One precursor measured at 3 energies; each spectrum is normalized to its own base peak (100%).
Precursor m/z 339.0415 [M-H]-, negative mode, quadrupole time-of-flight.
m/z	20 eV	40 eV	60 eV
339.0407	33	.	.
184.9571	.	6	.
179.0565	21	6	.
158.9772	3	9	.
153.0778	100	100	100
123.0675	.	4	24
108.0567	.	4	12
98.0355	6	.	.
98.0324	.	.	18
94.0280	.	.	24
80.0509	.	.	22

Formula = C14H14Cl2N4O2
Smiles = O=C(Cc1cc(Cl)ccc1Cl)NC1CCOC1c1ncn[nH]1
